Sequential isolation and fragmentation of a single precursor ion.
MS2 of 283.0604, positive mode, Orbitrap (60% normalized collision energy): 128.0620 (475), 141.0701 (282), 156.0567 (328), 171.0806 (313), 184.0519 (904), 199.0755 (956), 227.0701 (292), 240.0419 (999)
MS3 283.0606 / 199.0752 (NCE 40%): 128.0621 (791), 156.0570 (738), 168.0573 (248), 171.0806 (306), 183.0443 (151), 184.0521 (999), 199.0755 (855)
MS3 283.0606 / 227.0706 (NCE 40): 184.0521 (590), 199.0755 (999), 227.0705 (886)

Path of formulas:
C16H11O5+, minus C3O3 gives C13H11O2+
C16H11O5+, minus C2O2 gives C14H11O3+
1. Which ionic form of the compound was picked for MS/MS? [M+H-2H2O]+
2. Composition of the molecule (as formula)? C16H14O7
3. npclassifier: Polyketides > Aromatic polyketides
4. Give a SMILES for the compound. COC(=O)c1cc(O)cc(O)c1C(=O)c1c(O)cc(C)cc1O
5. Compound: methyl 2-(2,6-dihydroxy-4-methylbenzoyl)-3,5-dihydroxybenzoate
6. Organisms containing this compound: Aspergillus wentii
